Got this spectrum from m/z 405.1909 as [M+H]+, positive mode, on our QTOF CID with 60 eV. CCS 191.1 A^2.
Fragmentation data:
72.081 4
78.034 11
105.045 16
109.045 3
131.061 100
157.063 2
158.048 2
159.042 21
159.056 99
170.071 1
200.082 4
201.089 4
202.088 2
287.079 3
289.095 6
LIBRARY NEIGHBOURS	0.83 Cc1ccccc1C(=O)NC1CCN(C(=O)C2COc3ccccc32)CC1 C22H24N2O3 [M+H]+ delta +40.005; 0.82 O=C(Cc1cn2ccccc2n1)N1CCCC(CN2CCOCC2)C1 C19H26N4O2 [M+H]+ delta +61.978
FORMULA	C21H23F3N4O
PRECURSOR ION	C21H24F3N4O+
SMILES	c1cc(CN(CCN(C)C)C(=O)Cc2cn3ccccc3n2)ccc1C(F)(F)F
